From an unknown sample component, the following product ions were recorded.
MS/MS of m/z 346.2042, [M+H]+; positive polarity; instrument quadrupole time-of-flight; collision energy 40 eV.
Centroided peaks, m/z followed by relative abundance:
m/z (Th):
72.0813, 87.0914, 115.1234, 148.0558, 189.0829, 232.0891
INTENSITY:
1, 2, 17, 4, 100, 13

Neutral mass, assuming [M+H]+: 346.2042 - 1.0073 = 345.1969 Da.
Mass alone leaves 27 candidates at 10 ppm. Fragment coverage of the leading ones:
C18H24FN5O +1.3 ppm, 100%
C10H28FN7O3S +3.1 ppm, 97%
C13H27N7O2S +6.5 ppm, 90%
Tied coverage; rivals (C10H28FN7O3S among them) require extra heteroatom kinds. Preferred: C18H24FN5O, +1.3 ppm, RDBE 9.
Going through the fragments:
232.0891 C12H11FN3O+, loss of C6H14N2
189.0829 C11H10FN2+, loss of C7H15N3O
115.1234 C6H15N2+, loss of C12H10FN3O
Explained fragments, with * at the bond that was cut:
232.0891 *C(=O)NC(c1cccc(F)c1)c1nccn1C
189.0829 *C(c1cccc(F)c1)c1nccn1C
115.1234 *N1CCCN(C)CC1
We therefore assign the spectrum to CN1CCCN(C(=O)NC(c2cccc(F)c2)c2nccn2C)CC1, a compound of formula C18H24FN5O.
